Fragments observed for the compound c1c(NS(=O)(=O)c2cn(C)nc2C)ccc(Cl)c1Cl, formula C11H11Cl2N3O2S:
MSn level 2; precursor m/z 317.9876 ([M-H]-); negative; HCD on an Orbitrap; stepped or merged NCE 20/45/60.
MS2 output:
317.9861 / 100; 208.9663 / 3; 197.9742 / 3; 182.0710 / 2; 159.9714 / 7; 158.9636 / 29; 158.0143 / 5; 126.0214 / 6;
95.0606 / 21; 95.0243 / 3
